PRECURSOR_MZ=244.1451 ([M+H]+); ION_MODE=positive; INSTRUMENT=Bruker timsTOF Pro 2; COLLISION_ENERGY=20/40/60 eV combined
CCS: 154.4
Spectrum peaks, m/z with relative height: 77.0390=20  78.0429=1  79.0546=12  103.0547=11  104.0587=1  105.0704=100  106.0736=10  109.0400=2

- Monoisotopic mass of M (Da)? 243.1372
- Parent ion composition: C14H18N3O+
- Assign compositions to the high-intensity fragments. 105.0704 C8H9+; 103.0547 C8H7+; 79.0546 C6H7+; 77.0390 C6H5+
- Any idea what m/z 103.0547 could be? C8H7+
- Going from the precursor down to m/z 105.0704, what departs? C6H9N3O
- Fingerprint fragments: 77.0390 = phenyl
- Proposed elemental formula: C14H17N3O
- RDB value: 8
- Functional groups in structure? amide, benzene ring, pyrazole
- Predicted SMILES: c1(C)ccccc1CN(C)C(=O)c1cc(C)n[nH]1
- Identity: N,3-dimethyl-N-[(2-methylphenyl)methyl]-1H-pyrazole-5-carboxamide
